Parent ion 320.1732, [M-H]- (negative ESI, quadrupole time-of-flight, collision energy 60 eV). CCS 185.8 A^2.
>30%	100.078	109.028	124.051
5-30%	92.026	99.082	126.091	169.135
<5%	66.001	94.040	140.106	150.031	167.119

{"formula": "C15H23N5O3", "rdbe": "7", "groups": "amide; methoxy; urea; piperazine; pyrimidine", "smiles": "COc1nccc(NC(=O)N2CCN(C(=O)C(C)(C)C)CC2)n1", "name": "4-(2,2-dimethylpropanoyl)-N-(2-methoxypyrimidin-4-yl)piperazine-1-carboxamide"}
